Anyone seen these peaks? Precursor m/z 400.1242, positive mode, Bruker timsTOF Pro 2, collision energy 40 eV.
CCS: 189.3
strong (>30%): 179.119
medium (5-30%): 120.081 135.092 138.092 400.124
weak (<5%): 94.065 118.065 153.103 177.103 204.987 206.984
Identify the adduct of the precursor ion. [M+H]+
Composition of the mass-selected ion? C18H21ClF2N3O3+
m/z 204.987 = C8H4ClF2O2+
Formula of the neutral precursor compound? C18H20ClF2N3O3
Top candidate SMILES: Cc1nc2c(n1CCO)CCC(NC(=O)c1cc(Cl)ccc1OC(F)F)C2
